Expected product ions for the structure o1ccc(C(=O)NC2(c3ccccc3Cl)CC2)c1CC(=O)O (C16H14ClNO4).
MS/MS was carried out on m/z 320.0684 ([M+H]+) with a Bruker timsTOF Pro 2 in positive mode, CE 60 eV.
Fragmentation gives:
89.039 = 0.063 <C7H5+>
97.029 = 0.409 <C5H5O2+>
109.029 = 0.186 <C6H5O2+>
115.055 = 1.000 <C9H7+>
116.062 = 0.776 <C9H8+>
117.058 = 0.171 <C8H7N+>
118.066 = 0.098 <C8H8N+>
121.030 = 0.083 <C7H5O2+>
125.024 = 0.766 <C6H5O3+>
132.082 = 0.080 <C9H10N+>
138.010 = 0.069 <C7H5ClN+>
184.052 = 0.078
Ion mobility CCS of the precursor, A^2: 169.7
